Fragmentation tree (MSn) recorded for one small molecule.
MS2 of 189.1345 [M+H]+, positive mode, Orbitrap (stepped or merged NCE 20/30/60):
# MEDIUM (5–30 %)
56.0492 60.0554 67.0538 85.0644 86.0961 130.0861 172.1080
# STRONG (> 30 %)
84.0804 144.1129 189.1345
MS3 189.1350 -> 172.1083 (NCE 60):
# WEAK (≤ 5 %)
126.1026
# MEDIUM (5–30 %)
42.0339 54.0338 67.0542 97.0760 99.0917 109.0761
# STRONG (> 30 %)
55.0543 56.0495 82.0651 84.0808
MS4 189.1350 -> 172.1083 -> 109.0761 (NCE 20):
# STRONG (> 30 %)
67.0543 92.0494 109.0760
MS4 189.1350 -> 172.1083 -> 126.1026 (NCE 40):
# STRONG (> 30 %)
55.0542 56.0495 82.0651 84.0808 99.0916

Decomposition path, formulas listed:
C7H17N4O2+ -(H3N)-> C7H14N3O2+ -(CH5NO2)-> C6H9N2+
C7H17N4O2+ -(H3N)-> C7H14N3O2+ -(CH2O2)-> C6H12N3+
FORMULA	C7H16N4O2
CLASS	Carboxylic acids and derivatives / Amino acids, peptides, and analogues
SMILES	NC(N)=NCCCCC(N)C(=O)O
NAME	L-Homoarginine
